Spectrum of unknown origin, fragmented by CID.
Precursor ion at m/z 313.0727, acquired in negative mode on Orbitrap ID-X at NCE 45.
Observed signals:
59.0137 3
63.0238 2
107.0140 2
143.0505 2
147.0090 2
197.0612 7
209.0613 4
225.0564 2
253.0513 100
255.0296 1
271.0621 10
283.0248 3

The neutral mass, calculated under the [M-H]- assumption, is 313.0727 + 1.0073 = 314.0800 Da.
5 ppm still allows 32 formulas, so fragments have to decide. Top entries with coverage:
C9H16ClFN4O5 +2.1 ppm, 94%
C8H16FN4O6P +2.6 ppm, 96%
C17H14O6 +3.0 ppm, 99%
C9H15F5O6 +3.5 ppm, 89%
C15H16F2O3S +3.7 ppm, 94%
Most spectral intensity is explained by C17H14O6; it sits at +3.0 ppm with RDBE 11.
Going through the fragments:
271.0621 C15H11O5-, loss of ketene (C2H2O)
253.0513 C15H9O4-, loss of acetic acid (C2H4O2)
209.0613 C14H9O2-, loss of C3H4O4
197.0612 C13H9O2-, loss of C4H4O4
59.0137 C2H3O2-, loss of C15H10O4; acetate or sugar cross-ring ion
Fragment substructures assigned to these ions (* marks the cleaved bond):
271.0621 *OC1C(=O)c2c(O)cc(O)cc2OC1c1ccccc1
253.0513 *C1C(=O)c2c(O)cc(O)cc2OC1c1ccccc1
59.0137 *OC(C)=O
Name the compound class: Phenylpropanoids and polyketides / Flavonoids
All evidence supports C17H14O6 with the connectivity c12cc(O)cc(O)c1C(=O)C(OC(C)=O)C(c1ccccc1)O2.
